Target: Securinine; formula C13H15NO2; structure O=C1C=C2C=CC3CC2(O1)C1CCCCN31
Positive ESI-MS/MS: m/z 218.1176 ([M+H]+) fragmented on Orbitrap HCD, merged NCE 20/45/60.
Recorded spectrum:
+++ [30-100%]:
84.0807 218.1174
++ [5-30%]:
56.0495
+ [0-5%]:
55.0542 82.0650
